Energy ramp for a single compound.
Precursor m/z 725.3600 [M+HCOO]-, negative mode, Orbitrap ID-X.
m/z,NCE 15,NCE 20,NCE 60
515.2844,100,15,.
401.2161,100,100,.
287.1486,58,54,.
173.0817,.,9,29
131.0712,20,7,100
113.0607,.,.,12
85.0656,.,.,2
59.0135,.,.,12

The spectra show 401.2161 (C20H33O8-) as the strongest signal at low energy, with 131.0712 (C6H11O3-) taking its place at high energy.
Fragments: 515.2844 C26H43O10-; 401.2161 C20H33O8-; 173.0817 C8H13O4-; 131.0712 C6H11O3-; 113.0607 C6H9O2-; 59.0135 C2H3O2-
Formula: C32H56O15
Class: Organic acids and derivatives > Peptidomimetics > Depsipeptides
Smiles: OC(CO)C(O)C(O)C(O)COC(=O)C(OC(=O)C(OC(=O)C(OC(=O)C(OC(C)=O)C(C)CC)C(C)CC)C(C)CC)C(C)CC
